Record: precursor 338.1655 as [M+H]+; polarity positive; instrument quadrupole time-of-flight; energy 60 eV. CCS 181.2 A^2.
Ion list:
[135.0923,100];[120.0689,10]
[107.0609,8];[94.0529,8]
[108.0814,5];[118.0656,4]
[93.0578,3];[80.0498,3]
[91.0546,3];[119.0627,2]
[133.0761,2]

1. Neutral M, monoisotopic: 337.1572
2. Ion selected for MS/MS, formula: C15H24N5O2S+
3. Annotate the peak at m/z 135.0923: C8H11N2+
4. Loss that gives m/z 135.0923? C7H13N3O2S
5. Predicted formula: C15H23N5O2S
6. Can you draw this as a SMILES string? C1CCn2cc(CN(C)S(=O)(=O)c3cn(C(C)C)cn3)nc2C1
7. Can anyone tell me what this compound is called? N-({5H,6H,7H,8H-imidazo[1,2-a]pyridin-2-yl}methyl)-N-methyl-1-(propan-2-yl)-1H-imidazole-4-sulfonamide
